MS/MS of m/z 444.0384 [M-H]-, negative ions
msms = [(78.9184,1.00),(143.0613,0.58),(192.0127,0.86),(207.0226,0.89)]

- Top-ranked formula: C20H20BrN3O2S
- Calculated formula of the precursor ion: C20H19BrN3O2S-
- Product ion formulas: 207.0226 C9H7N2O2S-, 192.0127 C9H6NO2S-, 78.9184 Br-
- Is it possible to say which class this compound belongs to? Isoquinolines and derivatives
- Identify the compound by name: h-89
- Molecular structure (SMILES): O=S(=O)(NCCNCC=Cc1ccc(Br)cc1)c1cccc2cnccc12
- Which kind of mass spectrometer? Orbitrap ID-X
- Energy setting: 45% (normalized)
